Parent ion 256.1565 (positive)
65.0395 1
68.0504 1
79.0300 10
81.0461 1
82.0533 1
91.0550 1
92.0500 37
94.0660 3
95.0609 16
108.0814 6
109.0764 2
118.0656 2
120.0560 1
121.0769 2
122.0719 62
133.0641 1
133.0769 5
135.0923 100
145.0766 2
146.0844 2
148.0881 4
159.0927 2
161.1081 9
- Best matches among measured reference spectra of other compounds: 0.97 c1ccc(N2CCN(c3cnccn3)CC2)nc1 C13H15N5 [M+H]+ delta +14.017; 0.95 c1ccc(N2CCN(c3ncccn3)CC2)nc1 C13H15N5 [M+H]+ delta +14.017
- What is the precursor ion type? [M+H]+
- Formula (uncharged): C14H17N5
- Write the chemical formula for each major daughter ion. 135.0923 C8H11N2+, 122.0719 C6H8N3+, 92.0500 C6H6N+
- rdbe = 9
- SMILES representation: c1cnc(N2CCN(c3cnccn3)CC2)cc1C
- Which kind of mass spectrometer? Bruker timsTOF Pro 2
- Which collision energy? 40 eV
- CCS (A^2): 162.4
